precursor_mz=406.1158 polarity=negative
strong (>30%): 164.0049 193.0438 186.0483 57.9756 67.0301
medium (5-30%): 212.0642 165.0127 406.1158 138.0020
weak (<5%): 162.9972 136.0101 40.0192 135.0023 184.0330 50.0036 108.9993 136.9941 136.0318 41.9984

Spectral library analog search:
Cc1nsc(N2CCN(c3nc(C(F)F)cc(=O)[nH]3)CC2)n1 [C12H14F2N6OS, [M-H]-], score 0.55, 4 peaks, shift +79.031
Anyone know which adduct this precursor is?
[M-H]-
Candidate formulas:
C12H18F5N5O5 (+0.7 ppm), C18H19F2N5O2S (+0.8 ppm), C17H26FNO5S2 (-1.4 ppm), C10H24ClFN7O5P (-4.5 ppm); 78 CHNOPSFCl formulas within 5 ppm
Elemental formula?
C18H19F2N5O2S
What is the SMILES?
CCOc1cccc2sc(N3CCN(c4nc(C(F)F)cc(=O)[nH]4)CC3)nc12
Which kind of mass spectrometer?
Orbitrap ID-X, MSn scans merged into one pseudo-MS2
CE:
merged NCE 20/40/45/60
